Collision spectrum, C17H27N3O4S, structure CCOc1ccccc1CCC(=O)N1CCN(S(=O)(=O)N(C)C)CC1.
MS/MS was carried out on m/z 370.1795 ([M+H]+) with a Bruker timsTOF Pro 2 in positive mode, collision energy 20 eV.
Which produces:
major (above 30% of base peak): m/z 149.0601 [C9H9O2+] 177.0915 [C11H13O2+] 194.0963 [C14H12N+] 370.1805 [C17H28N3O4S+]
moderate (5-30%): m/z 135.0806 [C9H11O+] 196.0930
CCS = 185.1
